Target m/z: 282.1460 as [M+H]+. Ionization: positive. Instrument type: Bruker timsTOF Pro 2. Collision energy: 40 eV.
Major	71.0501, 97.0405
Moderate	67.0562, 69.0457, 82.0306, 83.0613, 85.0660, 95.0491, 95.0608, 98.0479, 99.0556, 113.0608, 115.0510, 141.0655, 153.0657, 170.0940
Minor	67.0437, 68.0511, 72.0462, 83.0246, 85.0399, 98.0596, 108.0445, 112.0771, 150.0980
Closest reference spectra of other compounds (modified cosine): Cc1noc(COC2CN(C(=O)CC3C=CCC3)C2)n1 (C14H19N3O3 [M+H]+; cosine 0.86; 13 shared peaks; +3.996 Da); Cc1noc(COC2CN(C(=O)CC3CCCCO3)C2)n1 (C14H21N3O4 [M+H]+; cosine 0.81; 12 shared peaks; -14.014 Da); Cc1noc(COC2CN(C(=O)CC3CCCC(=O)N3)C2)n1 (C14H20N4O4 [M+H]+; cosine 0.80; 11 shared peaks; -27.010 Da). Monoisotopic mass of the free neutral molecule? 281.1376. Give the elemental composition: C13H19N3O4. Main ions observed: 170.0940 C7H12N3O2+; 115.0510 C4H7N2O2+; 113.0608 C6H9O2+; 99.0556 C4H7N2O+; 97.0405 C4H5N2O+; 95.0608 C5H7N2+; 71.0501 C4H7O+; 69.0457 C3H5N2+. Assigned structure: Cc1noc(COC2CN(C(=O)CC3CCCO3)C2)n1.
